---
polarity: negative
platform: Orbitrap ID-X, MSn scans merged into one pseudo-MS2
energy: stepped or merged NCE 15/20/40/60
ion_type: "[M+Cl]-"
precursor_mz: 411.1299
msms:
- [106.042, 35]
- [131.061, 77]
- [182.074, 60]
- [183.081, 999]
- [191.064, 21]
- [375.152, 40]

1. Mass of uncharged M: 376.1609
2. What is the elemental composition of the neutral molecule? C23H24N2OS
3. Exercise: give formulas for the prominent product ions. 375.152 C23H23N2OS-; 183.081 C13H11O-; 131.061 C8H7N2-
4. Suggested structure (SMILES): Cc1ccccc1NC(S)=NCCOc1ccccc1Cc1ccccc1
